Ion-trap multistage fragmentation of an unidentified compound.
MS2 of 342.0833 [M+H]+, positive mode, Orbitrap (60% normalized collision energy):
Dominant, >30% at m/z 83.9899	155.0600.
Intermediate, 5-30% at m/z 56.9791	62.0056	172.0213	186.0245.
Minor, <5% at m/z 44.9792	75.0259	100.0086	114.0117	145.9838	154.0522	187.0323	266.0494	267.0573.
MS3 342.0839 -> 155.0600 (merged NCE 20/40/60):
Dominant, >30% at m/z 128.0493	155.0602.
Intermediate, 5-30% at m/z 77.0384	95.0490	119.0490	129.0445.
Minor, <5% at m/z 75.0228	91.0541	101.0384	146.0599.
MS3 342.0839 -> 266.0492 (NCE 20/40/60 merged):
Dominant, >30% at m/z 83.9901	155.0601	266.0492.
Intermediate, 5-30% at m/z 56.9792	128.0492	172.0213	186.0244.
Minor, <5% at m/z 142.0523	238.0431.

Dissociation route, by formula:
C16H16N5S2+ -(C3H8S)-> C13H8N5S+
formula	C16H15N5S2
smiles	c1(-c2nn3c(CSC(C)C)nnc3s2)cccc2cccnc12
